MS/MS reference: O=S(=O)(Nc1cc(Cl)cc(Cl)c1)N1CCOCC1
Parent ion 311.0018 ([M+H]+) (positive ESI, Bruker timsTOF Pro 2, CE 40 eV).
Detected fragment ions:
86.0603 100 C4H8NO+
160.9791 56
159.9705 22 C6H4Cl2N+
123.9954 22 C6H3ClN+
84.0438 21 C4H6NO+
125.0037 17
213.0232 16 C9H10ClN2S+
159.9737 14
88.0744 13 C4H10NO+
175.9697 8
175.9645 7
127.0204 6
Ion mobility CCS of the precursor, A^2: 163.8
